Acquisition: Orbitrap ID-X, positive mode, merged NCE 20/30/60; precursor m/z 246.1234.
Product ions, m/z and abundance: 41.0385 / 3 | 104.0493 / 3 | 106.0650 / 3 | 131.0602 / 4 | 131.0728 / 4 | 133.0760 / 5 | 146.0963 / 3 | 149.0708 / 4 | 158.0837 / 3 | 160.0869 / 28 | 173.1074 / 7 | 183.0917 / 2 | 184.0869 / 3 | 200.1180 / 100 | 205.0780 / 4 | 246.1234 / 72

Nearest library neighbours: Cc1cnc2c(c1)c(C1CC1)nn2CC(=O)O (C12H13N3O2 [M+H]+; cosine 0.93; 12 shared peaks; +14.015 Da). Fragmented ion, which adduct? [M+H]+. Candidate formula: C13H15N3O2. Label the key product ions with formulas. 200.1180 C12H14N3+; 160.0869 C9H10N3+; 158.0837 C10H10N2+; 131.0602 C8H7N2+. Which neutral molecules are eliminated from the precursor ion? CH2O2 (formic acid (or H2O + CO)) to 200.1180. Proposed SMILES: n1c(C2CC2)c2c(C)cc(C)nc2n1CC(=O)O.
